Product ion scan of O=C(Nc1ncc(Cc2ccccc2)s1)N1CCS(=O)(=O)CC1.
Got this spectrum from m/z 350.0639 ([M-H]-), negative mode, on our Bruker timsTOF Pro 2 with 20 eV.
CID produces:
strong (>30%): 350.063 134.028 189.049
medium (5-30%): 286.102
Ion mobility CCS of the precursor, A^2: 199.3
